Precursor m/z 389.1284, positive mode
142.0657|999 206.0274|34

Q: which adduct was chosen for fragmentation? [M+H]+. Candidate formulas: C16H14F2N8O2 (+0.9 ppm), C18H20N4O4S (+1.5 ppm), C15H27ClFO6P (-1.7 ppm), C23H20N2O2S (-8.8 ppm); 148 CHNOPSFCl formulas within 10 ppm. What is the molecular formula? C18H20N4O4S. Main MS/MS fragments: 206.0274 C10H8NO2S+, 142.0657 C10H8N+. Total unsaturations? 11. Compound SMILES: c1ccc2cccc(CS(=O)(=O)N3CCOC(c4nnc(CC)o4)C3)c2n1. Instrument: Bruker timsTOF Pro 2. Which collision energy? 40 eV. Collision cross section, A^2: 183.6.
